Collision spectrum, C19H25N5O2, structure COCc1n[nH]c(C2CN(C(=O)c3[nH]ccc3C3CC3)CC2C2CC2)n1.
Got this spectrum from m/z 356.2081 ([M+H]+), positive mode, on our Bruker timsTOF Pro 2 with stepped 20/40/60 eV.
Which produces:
Major (> 30 %) at m/z 223.1564.
Moderate (5–30 %) at m/z 106.0657 / 133.0743 / 134.0797 / 162.1034 / 163.1240 / 191.1301 / 249.1359 / 356.2095.
Minor (≤ 5 %) at m/z 110.0971 / 194.1301 / 221.1406.
